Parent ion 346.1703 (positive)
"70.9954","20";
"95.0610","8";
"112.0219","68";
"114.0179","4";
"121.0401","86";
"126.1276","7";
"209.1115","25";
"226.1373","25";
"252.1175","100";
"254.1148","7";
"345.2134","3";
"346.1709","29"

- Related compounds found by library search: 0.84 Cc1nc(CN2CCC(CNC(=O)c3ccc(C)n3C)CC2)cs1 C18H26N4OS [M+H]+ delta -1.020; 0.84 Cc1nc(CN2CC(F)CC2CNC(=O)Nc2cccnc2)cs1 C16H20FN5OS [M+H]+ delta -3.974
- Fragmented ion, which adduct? [M+H]+
- Which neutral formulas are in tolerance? C17H23N5OS (+2.0 ppm), C9H22ClF2N9O (+7.6 ppm), C17H28FNOS2 (+9.8 ppm); 45 CHNOPSFCl formulas within 10 ppm
- Formula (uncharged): C17H23N5OS
- Calculated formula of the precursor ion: C17H24N5OS+
- Assign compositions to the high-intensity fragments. 252.1175 C12H18N3OS+; 226.1373 C11H20N3S+; 209.1115 C11H17N2S+; 121.0401 C6H5N2O+; 112.0219 C5H6NS+
- Note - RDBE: 9
- Proposed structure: Cc1nc(CN2CCC(CNC(=O)Nc3cccnc3)CC2)cs1
- Exam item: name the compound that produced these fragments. 3-({1-[(2-methyl-1,3-thiazol-4-yl)methyl]piperidin-4-yl}methyl)-1-(pyridin-3-yl)urea
- Which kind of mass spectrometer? Bruker timsTOF Pro 2
- Energy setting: stepped 20/40/60 eV
- Collision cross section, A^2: 190.9
